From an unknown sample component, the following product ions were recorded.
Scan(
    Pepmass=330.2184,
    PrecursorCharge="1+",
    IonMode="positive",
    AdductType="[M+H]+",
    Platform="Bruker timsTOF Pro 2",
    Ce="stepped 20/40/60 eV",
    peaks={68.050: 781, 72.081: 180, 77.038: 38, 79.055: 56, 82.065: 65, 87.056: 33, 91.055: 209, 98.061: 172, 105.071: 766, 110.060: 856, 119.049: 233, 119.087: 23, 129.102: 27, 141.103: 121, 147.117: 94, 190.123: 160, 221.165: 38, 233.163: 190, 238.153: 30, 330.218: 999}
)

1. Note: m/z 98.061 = C5H8NO+
2. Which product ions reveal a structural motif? 77.038 = phenyl
3. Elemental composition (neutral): C19H27N3O2
4. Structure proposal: Cc1ccccc1C(C)(C)CNC(=O)N(C)Cc1c(C)noc1C
5. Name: 3-[(3,5-dimethyl-1,2-oxazol-4-yl)methyl]-3-methyl-1-[2-methyl-2-(2-methylphenyl)propyl]urea
